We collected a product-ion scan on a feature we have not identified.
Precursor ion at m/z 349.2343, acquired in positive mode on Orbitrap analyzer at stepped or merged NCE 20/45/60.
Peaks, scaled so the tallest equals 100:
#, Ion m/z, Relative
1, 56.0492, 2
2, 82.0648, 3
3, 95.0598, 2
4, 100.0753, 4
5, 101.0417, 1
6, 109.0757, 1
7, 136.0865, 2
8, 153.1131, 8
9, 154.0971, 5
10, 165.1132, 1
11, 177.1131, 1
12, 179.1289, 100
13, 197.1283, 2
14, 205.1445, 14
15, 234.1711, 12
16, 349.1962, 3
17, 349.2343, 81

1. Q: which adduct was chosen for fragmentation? [M+H]+
2. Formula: C17H28N6O2
3. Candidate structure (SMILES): C1CN(c2nc(C)cc(N(C)C)n2)CCN1CC(=O)N1CCOCC1
